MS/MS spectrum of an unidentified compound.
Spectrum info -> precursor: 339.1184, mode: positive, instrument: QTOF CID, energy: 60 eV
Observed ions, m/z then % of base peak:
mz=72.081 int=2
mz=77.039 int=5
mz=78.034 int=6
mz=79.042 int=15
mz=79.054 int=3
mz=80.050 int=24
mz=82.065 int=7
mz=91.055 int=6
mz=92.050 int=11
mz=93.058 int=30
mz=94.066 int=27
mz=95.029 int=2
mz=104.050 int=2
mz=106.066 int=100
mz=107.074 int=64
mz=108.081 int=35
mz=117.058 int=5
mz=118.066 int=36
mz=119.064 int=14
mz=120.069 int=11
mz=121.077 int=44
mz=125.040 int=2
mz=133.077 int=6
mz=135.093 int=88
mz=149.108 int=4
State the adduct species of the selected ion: [M+H]+
What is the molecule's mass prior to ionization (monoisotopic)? 338.1100
Formula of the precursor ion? C16H20FN2O3S+
Identify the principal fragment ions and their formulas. 94.066 C6H8N+; 80.050 C5H6N+; 79.042 C5H5N+; 78.034 C5H4N+; 77.039 C6H5+
Annotation, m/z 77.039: C6H5+
Product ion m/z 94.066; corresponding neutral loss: C10H12FNO3S
Signature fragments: 77.039 = phenyl
Top-ranked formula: C16H19FN2O3S
Sum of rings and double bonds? 8
What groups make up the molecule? methoxy, sulfonamide, benzene ring, pyridine, aryl fluoride
Structure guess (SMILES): CCN(C(C)c1cccnc1)S(=O)(=O)c1ccc(F)c(OC)c1
